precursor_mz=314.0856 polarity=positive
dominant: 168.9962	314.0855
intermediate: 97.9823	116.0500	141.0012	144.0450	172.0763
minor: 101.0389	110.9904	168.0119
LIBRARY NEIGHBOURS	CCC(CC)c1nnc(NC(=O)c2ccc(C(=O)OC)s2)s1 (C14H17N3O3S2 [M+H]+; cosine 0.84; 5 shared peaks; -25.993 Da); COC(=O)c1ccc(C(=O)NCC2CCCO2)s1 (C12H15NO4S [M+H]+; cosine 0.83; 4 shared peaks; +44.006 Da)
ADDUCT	[M+H]+
FORMULA	C17H15NO3S
FRAGMENTS	172.0763 C11H10NO+, 168.9962 C7H5O3S+, 144.0450 C9H6NO+, 141.0012 C6H5O2S+, 116.0500 C8H6N+
SMILES	c1c(C#C)cccc1N(CC)C(=O)c1ccc(C(=O)OC)s1
NAME	methyl 5-[ethyl(3-ethynylphenyl)carbamoyl]thiophene-2-carboxylate
INSTRUMENT	Bruker timsTOF Pro 2
COLLISION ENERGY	stepped 20/40/60 eV
